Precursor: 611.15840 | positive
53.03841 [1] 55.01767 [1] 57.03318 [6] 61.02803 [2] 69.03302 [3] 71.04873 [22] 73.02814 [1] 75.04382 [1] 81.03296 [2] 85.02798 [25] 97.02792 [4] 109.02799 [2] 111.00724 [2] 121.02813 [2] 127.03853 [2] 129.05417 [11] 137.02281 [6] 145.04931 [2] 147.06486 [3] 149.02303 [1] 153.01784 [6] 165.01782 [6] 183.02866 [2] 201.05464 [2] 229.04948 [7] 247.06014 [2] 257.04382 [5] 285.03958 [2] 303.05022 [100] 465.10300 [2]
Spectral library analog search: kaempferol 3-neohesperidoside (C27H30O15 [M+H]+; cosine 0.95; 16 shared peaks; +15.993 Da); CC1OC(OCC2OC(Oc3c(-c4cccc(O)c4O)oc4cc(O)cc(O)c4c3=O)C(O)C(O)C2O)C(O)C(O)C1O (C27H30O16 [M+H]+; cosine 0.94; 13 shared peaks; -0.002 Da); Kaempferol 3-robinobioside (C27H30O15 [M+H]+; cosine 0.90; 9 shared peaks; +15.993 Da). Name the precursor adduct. [M+H]+. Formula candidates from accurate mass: C24H25ClF6N6O4 (-3.1 ppm), C27H30O16 (-3.7 ppm), C33H22N8O3S (-4.0 ppm); 505 CHNOPSFCl formulas within 5 ppm. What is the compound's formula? C27H30O16. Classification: Flavonoid glycosides. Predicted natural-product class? Shikimates and Phenylpropanoids; Flavonoids. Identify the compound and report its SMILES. CC1OC(OCC2OC(Oc3c(-c4ccc(O)c(O)c4)oc4cc(O)cc(O)c4c3=O)C(O)C(O)C2O)C(O)C(O)C1O. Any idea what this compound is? RUTIN. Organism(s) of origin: Hypericum perforatum, Styphnolobium japonicum, Vitis vinifera, among others. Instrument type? Orbitrap ID-X. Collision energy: NCE 15/20/60 merged.
